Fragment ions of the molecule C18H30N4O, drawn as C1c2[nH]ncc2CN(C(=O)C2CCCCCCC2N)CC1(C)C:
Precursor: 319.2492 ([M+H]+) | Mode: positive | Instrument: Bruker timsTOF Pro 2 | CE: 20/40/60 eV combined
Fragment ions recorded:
81.0461 21
95.0618 133
109.1021 27
137.1068 58
149.1084 395
154.1243 68
166.1349 536
192.1142 26
302.2240 113
319.2502 999
